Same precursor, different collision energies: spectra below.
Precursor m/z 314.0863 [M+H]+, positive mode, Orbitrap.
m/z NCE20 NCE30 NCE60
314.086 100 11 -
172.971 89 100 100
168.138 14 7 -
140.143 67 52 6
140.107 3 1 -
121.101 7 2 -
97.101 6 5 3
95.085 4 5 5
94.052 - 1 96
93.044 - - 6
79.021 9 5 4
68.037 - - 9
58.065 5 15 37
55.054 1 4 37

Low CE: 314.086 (C13H21BrN3O+) most intense. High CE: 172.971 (C5H6BrN2+) most intense.
FORMULA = C13H20BrN3O
SMILES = CC(C(=O)NCCC1CCCC1)n1cc(Br)cn1
